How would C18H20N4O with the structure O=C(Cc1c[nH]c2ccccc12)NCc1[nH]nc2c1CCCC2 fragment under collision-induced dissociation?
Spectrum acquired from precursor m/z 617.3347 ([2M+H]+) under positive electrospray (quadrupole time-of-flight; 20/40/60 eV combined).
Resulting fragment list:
130.066 Th, 3
135.093 Th, 27
152.119 Th, 6
264.151 Th, 17
309.172 Th, 100
CCS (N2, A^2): 244.1
